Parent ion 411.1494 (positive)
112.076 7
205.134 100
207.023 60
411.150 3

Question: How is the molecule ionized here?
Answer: [M+H]+
Question: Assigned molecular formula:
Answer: C21H22N4O3S
Question: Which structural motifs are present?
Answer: amide, methoxy, urea, benzene ring, piperidine, thiazole
Question: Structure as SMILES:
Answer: COc1cccc2sc(NC(=O)N3CCC(C(=O)Nc4ccccc4)CC3)nc12
Question: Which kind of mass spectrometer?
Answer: Bruker timsTOF Pro 2
Question: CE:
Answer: 20 eV
Question: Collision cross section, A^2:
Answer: 191.3
